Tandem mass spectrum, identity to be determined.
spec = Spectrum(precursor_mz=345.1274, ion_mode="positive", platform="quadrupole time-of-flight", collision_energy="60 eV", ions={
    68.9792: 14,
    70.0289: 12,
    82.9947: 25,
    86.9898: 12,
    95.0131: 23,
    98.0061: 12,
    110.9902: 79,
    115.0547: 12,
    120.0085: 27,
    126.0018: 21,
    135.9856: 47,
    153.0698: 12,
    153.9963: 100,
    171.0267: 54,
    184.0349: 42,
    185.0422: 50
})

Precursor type [M+H]+; M(neutral) = 345.1274 - 1.0073 = 344.1201 Da.
A 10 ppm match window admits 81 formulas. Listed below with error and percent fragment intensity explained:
C11H20N8OS2 -0.1 ppm, 90%
C15H21FN2O4S -1.4 ppm, 73%
C12H19F3N2O6 +1.8 ppm, 80%
C18H20N2O3S +1.9 ppm, 100%
C12H21N6O2PS +4.9 ppm, 100%
Tied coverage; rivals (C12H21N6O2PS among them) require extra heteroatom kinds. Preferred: C18H20N2O3S, +1.9 ppm, RDBE 10.
Given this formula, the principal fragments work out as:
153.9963 C6H4NO2S+, loss of C12H17NO
135.9856 C6H2NOS+, loss of C12H19NO2
110.9902 C5H3OS+, loss of C13H18N2O2
95.0131 C5H3O2+, loss of C13H18N2OS
82.9947 C4H3S+, loss of C14H18N2O3
Possible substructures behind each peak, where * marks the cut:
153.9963 *C(=O)c1cc(C(N)=O)cs1
82.9947 *c1csc(*)c1
Correct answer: Cc1ccccc1C1CN(C(=O)c2cc(C(N)=O)cs2)C(C)CO1 with formula C18H20N2O3S
